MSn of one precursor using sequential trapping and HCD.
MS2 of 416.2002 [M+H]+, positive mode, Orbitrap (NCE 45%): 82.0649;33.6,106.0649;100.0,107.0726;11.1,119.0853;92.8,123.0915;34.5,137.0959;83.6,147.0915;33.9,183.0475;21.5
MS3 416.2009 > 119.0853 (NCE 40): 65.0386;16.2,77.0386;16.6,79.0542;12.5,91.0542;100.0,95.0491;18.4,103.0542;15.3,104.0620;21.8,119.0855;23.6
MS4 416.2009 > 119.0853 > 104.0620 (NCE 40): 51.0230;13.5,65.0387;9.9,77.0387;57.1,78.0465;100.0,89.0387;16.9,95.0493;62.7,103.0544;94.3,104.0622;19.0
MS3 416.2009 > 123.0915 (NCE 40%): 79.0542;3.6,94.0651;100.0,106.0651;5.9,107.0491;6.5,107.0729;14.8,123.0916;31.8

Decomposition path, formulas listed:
C22H30N3O3S+ -(C13H19N3O3S)-> C9H11+ -(CH3)-> C8H8+
C22H30N3O3S+ -(C15H19NO3S)-> C7H11N2+
{"formula": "C22H29N3O3S", "smiles": "C(=O)(NCc1ccc(C)nc1)C1CCN(S(=O)(=O)c2c(C)cc(C)cc2C)CC1"}
